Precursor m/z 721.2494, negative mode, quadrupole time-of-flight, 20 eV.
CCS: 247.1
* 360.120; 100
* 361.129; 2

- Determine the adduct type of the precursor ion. [2M-H]-
- Formula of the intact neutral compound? C17H19N3O6
- Give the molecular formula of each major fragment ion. 360.120 C17H18N3O6-
- Unsaturation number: 10
